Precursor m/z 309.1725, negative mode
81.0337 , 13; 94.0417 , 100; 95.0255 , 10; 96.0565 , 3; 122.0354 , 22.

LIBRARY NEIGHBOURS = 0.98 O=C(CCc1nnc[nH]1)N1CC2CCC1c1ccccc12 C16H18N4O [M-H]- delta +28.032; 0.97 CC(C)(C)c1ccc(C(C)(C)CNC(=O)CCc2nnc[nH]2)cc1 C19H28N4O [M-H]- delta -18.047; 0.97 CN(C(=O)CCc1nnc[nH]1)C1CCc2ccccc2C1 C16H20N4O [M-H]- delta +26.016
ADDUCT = [M-H]-
CANDIDATE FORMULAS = C18H22N4O (+1.3 ppm), C14H27FO6 (+2.0 ppm), C8H20F2N10O (+2.6 ppm), C14H30O5S (-5.2 ppm), C13H28FN2O3P (-7.7 ppm); 23 CHNOPSFCl formulas within 10 ppm
FORMULA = C18H22N4O
RDBE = 10
NAME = N-cyclopropyl-N-(1,2,3,4-tetrahydronaphthalen-1-yl)-3-(4H-1,2,4-triazol-3-yl)propanamide
SMILES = O=C(CCc1nnc[nH]1)N(C1CC1)C1CCCc2ccccc21
INSTRUMENT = Bruker timsTOF Pro 2
COLLISION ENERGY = 60 eV
CCS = 175.3
